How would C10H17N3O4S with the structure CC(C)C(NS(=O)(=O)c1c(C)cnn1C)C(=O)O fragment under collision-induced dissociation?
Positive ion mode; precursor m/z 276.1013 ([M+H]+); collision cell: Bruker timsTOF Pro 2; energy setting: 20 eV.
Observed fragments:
97.077 [9]
159.023 [12]
161.039 [3]
230.096 [93]
276.102 [100]
CCS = 157.2
